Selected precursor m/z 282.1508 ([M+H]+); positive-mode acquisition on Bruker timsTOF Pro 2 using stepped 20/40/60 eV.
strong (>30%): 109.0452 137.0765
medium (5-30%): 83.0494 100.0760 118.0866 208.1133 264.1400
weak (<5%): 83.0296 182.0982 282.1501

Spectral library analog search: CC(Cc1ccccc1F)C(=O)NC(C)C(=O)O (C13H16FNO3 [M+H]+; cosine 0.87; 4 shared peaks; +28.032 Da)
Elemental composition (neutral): C15H20FNO3
Which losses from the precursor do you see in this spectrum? H2O (water) to 264.1400
What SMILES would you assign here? CCC(C(=O)NC(C)C(C)C(=O)O)c1ccc(F)cc1
